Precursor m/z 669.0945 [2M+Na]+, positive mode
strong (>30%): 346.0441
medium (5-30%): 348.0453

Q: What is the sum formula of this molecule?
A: C14H11F2N3O2S
Q: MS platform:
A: Bruker timsTOF Pro 2
Q: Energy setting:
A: 20/40/60 eV combined
Q: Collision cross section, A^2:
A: 250.7
